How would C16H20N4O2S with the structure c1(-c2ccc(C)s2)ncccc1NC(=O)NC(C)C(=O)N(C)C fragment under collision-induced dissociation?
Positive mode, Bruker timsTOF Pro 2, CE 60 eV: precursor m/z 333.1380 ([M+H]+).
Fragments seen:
big peaks, over 30%: 155.061 184.064 199.033 217.044
mid-size peaks, 5 to 30%: 91.030 130.066 156.069 158.048 159.015 166.053 171.056 172.022 173.030 174.030 183.056 184.010 185.071 198.025 202.020 215.028
Ion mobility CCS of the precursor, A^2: 183.4
